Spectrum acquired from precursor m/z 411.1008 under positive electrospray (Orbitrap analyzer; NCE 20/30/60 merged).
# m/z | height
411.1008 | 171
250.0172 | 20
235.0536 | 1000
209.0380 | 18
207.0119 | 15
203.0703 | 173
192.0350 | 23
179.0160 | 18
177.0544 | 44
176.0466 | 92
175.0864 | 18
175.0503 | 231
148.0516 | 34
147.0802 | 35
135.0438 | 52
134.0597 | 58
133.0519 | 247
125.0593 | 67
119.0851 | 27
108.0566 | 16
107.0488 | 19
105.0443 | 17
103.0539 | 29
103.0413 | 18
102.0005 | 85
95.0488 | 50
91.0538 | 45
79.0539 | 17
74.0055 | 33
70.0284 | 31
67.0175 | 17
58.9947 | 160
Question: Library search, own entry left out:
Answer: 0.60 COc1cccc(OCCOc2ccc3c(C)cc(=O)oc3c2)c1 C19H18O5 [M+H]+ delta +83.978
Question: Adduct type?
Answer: [M+H]+
Question: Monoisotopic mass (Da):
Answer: 410.0936
Question: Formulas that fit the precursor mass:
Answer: C21H18N2O5S (-0.3 ppm), C12H18ClF2N8O2P (-2.9 ppm), C14H20F6N2OS2 (+3.4 ppm), C21H21ClF2O2S (+4.0 ppm); 124 CHNOPSFCl formulas within 5 ppm
Question: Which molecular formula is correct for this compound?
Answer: C21H18N2O5S
Question: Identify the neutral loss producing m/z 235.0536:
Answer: C10H8O3
Question: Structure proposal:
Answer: COc1cccc(-c2nnc(SCCOc3ccc4c(C)cc(=O)oc4c3)o2)c1
